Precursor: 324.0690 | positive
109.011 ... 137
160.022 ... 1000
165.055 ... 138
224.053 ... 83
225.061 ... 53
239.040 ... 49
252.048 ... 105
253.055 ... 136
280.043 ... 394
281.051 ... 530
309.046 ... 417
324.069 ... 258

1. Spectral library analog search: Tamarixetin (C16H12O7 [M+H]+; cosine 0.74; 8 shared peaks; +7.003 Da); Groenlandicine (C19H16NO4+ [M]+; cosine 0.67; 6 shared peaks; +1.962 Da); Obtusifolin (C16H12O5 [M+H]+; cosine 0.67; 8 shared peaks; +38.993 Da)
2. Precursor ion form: [M+H]+
3. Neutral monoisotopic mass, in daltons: 323.0616
4. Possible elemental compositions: C12H12F3NO6 (+0.2 ppm), C18H13NO3S (+0.3 ppm), C6H13F4N7S2 (+2.2 ppm), C19H6FN5 (+3.1 ppm); 39 CHNOPSFCl formulas within 5 ppm
5. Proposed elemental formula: C18H13NO3S
6. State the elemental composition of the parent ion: C18H14NO3S+
7. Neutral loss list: CH3 (a methyl radical) to 309.046
8. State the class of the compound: Benzopyrans / 1-benzopyrans
9. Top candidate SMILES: c12ccccc1sc(-c1coc3cc(O)c(CC)cc3c1=O)n2
10. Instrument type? Orbitrap ID-X
11. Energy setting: 60% (normalized)
